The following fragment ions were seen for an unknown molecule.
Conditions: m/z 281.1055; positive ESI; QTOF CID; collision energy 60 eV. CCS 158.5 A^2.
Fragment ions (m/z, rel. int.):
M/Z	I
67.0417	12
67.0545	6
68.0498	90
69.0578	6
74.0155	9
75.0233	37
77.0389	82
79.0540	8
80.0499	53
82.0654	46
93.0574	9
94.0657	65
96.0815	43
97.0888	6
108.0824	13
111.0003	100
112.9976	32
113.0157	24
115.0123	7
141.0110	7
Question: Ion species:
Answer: [M+H]+
Question: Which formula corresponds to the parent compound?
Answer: C14H17ClN2O2
Question: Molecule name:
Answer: 1-[(3aS,6aS)-octahydropyrrolo[2,3-c]pyrrol-1-yl]-2-(2-chlorophenoxy)ethan-1-one
Question: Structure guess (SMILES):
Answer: c1cccc(OCC(=O)N2CCC3CNCC32)c1Cl
